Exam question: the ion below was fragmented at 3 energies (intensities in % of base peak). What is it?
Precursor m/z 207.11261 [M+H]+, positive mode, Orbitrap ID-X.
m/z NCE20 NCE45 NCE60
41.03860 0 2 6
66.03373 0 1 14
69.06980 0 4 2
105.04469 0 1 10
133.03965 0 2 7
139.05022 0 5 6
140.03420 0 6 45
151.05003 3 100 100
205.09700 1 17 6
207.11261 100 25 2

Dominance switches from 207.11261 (C11H15N2O2+) to 151.05003 (C7H7N2O2+) across the collision energy range.
fragments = 151.05003 C7H7N2O2+; 66.03373 C4H4N+
formula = C11H14N2O2
smiles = CC1CCN(c2cc(C(=O)O)ccn2)C1
